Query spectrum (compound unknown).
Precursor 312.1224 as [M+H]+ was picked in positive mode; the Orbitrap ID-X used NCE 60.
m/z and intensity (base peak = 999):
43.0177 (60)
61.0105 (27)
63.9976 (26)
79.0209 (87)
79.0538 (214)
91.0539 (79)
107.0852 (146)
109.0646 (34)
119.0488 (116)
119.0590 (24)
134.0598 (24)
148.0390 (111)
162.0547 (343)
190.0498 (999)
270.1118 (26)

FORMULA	C18H17NO4
GROUPS	ester, imide, benzene ring
SMILES	CC(=O)Oc1ccc(N2C(=O)C3C4C=CC(CC4)C3C2=O)cc1
